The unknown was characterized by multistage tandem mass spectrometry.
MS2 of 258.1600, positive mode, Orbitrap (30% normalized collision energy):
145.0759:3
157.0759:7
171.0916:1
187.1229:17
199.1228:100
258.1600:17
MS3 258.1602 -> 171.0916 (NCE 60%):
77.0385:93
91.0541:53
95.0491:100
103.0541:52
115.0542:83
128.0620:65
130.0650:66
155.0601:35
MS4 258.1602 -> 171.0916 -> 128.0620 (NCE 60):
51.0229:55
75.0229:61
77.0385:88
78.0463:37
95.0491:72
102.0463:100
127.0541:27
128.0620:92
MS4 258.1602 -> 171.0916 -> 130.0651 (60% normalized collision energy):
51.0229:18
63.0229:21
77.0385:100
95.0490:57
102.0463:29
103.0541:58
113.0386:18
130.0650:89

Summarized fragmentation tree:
C15H20N3O+ -(C4H9NO)-> C11H11N2+ -(CH3N2)-> C10H8+
C15H20N3O+ -(C4H9NO)-> C11H11N2+ -(C2H3N)-> C9H8N+
1. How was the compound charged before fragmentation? [M+H]+
2. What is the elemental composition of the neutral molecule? C15H19N3O
3. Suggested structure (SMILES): CC(=O)NCc1cn(-c2ccccc2)nc1C(C)C
